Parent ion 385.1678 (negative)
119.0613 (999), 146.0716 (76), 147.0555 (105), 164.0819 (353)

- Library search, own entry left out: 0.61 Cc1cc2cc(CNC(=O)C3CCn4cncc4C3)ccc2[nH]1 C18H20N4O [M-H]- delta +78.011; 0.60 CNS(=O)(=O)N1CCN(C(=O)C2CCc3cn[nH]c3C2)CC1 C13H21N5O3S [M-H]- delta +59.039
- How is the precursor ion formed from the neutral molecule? [M+HCOO]-
- What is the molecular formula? C19H21FN4O
- Structure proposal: Cn1cc(CCNC(=O)C2CCc3cn[nH]c3C2)c2ccc(F)cc21
- MS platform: Bruker timsTOF Pro 2
- Collision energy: 60 eV
- Collision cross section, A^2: 182.3
